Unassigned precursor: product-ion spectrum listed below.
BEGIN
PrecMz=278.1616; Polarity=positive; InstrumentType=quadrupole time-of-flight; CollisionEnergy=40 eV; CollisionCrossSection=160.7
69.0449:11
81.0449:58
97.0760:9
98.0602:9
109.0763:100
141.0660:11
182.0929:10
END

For [M+H]+ the neutral molecule weighs 278.1616 - 1.0073 = 277.1543.
Formula: C13H19N5O2, +1.6 ppm, RDBE 7 (one of 8 candidates at 10 ppm).
Main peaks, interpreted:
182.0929 C8H12N3O2+, loss of C5H8N2
141.0660 C6H9N2O2+, loss of C7H11N3
109.0763 C6H9N2+, loss of C7H11N3O2
81.0449 C4H5N2+, loss of C9H15N3O2
69.0449 C3H5N2+, loss of C10H15N3O2
Annotation: O1CCN(Cc2ccnn2CC)C(c2nc(C)no2)C1, C13H19N5O2
